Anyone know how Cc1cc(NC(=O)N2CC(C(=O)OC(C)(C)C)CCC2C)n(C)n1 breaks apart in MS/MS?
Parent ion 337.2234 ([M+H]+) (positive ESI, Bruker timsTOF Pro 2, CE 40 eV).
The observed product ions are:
138.067;100% (C6H8N3O+),144.103;13% (C7H14NO2+),126.092;10% (C7H12NO+),98.097;6% (C6H12N+)
CCS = 184.4
